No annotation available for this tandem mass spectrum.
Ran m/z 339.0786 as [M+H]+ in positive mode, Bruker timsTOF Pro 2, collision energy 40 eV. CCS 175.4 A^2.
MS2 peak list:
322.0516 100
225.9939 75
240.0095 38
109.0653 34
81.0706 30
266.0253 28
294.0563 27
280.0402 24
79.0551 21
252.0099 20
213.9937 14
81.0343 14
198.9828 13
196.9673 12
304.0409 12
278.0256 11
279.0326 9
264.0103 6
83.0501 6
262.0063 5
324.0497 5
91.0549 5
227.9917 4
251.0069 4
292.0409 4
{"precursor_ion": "C15H17Cl2N4O+", "formula": "C15H16Cl2N4O", "smiles": "NC(=O)CC1CCCN(c2cnc3cc(Cl)c(Cl)cc3n2)C1"}
